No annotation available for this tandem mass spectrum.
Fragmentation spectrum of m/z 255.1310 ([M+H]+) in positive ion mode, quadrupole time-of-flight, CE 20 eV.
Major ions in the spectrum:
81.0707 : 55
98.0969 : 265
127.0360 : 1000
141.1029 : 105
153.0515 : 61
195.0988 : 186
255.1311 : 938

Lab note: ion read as [M+H]+, so M = 255.1310 - 1.0073 = 254.1237 Da.
Neutral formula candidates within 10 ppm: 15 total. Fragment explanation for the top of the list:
C8H22N4OS2 +0.9 ppm, 87%
C13H16F2N2O +2.6 ppm, 97%
C6H13F3N8 +8.6 ppm, 79%
Assigned: C13H16F2N2O; ppm error +2.6; rings + double bonds 6.
The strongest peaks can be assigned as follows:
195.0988 C12H13F2+, loss of CH4N2O
153.0515 C9H7F2+, loss of C4H10N2O
141.1029 C7H13N2O+, loss of C6H4F2
127.0360 C7H5F2+, loss of C6H12N2O
98.0969 C6H12N+, loss of C7H5F2NO
81.0707 C6H9+, loss of C7H8F2N2O
These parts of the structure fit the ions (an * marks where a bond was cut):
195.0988 *CC1(c2ccc(F)cc2F)CCCC1
141.1029 *C1(CNC(N)=O)CCCC1
98.0969 *NCC1(*)CCCC1
81.0707 *CC1(*)CCCC1
ID: NC(=O)NCC1(c2ccc(F)cc2F)CCCC1  FORMULA: C13H16F2N2O
